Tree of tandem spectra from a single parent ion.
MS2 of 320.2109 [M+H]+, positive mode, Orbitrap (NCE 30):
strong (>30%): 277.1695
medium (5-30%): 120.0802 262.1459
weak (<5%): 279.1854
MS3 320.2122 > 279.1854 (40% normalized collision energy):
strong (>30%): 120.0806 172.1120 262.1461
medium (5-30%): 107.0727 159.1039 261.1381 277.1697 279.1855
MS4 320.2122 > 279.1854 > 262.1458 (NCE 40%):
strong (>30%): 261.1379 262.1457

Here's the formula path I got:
C21H26N3+ -(C2H3N)-> C19H23N2+ -(CH5)-> C18H18N2+
formula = C21H25N3
name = Dimebolin
smiles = Cc1ccc2c(c1)c1c(n2CCc2ccc(C)nc2)CCN(C)C1
